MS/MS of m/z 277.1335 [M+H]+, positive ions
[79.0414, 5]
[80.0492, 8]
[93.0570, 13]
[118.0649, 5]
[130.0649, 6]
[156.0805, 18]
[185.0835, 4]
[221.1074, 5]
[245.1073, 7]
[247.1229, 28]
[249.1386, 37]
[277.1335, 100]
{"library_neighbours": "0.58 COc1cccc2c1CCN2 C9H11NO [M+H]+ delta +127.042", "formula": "C18H16N2O", "rdbe": "12", "class": "Organoheterocyclic compounds / Pyridines and derivatives", "smiles": "C1(=Cc2ccncc2)CCCC(=Cc2ccncc2)C1=O", "name": "SC66", "instrument": "Orbitrap ID-X, MSn scans merged into one pseudo-MS2", "collision_energy": "merged NCE 20/40/45/60"}
